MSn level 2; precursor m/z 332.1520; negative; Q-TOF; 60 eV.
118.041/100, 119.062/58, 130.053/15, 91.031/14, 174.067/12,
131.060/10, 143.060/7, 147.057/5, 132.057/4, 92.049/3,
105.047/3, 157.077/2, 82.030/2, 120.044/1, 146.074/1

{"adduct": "[M-H]-", "formula": "C19H19N5O", "fragments": "174.067 C9H8N3O-, 147.057 C8H7N2O-, 143.060 C9H7N2-, 131.060 C8H7N2-, 130.053 C8H6N2-, 119.062 C7H7N2-, 118.041 C6H4N3-, 91.031 C5H3N2-", "name": "6-{[3-(1H-1,3-benzodiazol-2-yl)propyl]amino}-N-(prop-2-yn-1-yl)pyridine-3-carboxamide", "smiles": "C#CCNC(=O)c1ccc(NCCCc2nc3ccccc3[nH]2)nc1"}
